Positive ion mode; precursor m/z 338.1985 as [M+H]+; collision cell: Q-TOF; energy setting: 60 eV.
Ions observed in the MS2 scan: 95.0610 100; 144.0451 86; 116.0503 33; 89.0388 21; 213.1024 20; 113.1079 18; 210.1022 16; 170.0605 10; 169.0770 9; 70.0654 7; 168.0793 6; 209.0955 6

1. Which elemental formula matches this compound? C19H23N5O
2. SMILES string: c12ccccc1cc(C(=O)N1CCCN(Cc3nccn3C)CC1)[nH]2
